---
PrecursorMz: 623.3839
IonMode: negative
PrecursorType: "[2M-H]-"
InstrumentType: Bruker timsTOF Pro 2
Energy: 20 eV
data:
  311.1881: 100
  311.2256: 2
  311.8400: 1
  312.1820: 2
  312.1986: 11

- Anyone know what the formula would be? C18H24N4O
- Product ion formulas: 311.1881 C18H23N4O-
